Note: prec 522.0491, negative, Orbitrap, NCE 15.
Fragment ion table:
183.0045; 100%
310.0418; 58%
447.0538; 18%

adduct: [M+HCOO]-
formula: C19H16ClN5O6S
precursor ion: C20H17ClN5O8S-
groups: nitro; sulfonamide; benzene ring; pyridine; piperazine; aryl chloride
smiles: O=[N+]([O-])c1ccc(S(=O)(=O)N2CCN(c3ccnc4cc(Cl)ccc34)CC2)c([N+](=O)[O-])c1
name: VR23
